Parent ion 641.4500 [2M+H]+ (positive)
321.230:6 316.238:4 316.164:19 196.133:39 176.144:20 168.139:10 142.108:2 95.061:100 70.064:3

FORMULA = C17H28N4O2
FRAGMENTS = 321.230 C17H29N4O2+; 196.133 C11H18NO2+; 168.139 C10H18NO+; 95.061 C5H7N2+
SMILES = CN(Cc1cnn(C)c1)C(=O)C1CCCN1C(=O)CC(C)(C)C
INSTRUMENT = Bruker timsTOF Pro 2
COLLISION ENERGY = 40 eV
CCS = 255.5
